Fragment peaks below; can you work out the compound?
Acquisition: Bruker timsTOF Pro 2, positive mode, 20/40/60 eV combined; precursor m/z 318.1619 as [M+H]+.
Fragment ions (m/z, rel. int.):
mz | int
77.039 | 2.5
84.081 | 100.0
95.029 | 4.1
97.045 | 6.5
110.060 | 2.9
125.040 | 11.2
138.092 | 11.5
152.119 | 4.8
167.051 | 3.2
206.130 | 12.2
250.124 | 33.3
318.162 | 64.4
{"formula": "C17H20FN3O2", "smiles": "c1cccc(OCCC(=O)N2CCCC(n3cccn3)C2)c1F"}
